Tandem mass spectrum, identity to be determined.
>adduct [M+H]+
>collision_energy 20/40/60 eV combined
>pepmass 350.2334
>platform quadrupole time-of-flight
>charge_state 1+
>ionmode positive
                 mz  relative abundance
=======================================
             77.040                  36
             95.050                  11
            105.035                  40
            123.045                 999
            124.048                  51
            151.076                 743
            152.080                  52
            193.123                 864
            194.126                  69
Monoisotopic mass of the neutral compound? 349.2253. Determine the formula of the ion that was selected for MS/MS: C20H32NO4+. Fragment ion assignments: 193.123 C12H17O2+, 151.076 C9H11O2+, 123.045 C7H7O2+. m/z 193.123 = C12H17O2+. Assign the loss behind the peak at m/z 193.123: C8H15NO2. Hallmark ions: 77.040 = phenyl. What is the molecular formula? C20H31NO4. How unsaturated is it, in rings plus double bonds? 6. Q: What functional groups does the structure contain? tertiary amine; benzene ring; morpholine. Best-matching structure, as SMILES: CCCOc1ccc(CN2CCOC3(CCOCC3)C2)cc1OCC.
